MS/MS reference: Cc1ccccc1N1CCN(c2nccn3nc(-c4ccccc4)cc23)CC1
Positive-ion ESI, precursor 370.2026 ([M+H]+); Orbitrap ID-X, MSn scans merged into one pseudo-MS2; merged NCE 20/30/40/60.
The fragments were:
intense: [370.2020	237.1135]
moderate: [263.1291	182.0713	134.0712	107.0603	93.0447]
faint: [160.1119	118.0650	91.0541	80.0494	66.0337]
